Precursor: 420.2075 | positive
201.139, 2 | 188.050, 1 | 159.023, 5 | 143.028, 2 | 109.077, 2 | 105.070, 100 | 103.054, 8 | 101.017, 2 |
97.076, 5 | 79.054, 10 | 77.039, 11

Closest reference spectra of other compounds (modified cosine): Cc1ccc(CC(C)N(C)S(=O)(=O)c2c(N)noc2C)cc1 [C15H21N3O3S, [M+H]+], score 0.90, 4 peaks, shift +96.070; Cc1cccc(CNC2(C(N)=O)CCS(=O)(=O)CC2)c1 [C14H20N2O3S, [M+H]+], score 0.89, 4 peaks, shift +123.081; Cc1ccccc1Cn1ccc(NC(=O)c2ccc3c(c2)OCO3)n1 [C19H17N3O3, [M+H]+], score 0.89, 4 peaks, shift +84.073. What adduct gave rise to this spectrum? [M+H]+. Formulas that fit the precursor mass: C19H37Cl2F2NS (+2.5 ppm), C20H29N5O3S (+2.7 ppm), C27H30ClNO (-3.3 ppm), C17H30ClF4N3O2 (+9.4 ppm); 107 CHNOPSFCl formulas within 10 ppm. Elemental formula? C20H29N5O3S. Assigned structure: Cc1ccc(CN2CCCN(C(=O)CNS(=O)(=O)c3cn(C)c(C)n3)CC2)cc1. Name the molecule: 1,2-dimethyl-N-(2-{4-[(4-methylphenyl)methyl]-1,4-diazepan-1-yl}-2-oxoethyl)-1H-imidazole-4-sulfonamide. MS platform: Bruker timsTOF Pro 2. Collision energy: 60 eV. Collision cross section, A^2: 197.0.
